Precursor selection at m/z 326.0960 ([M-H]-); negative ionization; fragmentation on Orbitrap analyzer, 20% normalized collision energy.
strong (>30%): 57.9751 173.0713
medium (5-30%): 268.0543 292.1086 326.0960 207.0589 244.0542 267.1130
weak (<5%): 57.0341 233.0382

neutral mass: 327.1041
precursor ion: C17H16N3O2S-
fragments: 268.0543 C14H10N3OS-, 244.0542 C12H10N3OS-, 207.0589 C10H11N2OS-, 173.0713 C10H9N2O-, 57.9751 CNS-
formula: C17H17N3O2S
rdbe: 11
groups: amide, benzene ring, furan
smiles: CC1=C(C(=O)Nc2ccccc2)C(c2ccc(C)o2)NC(=S)N1
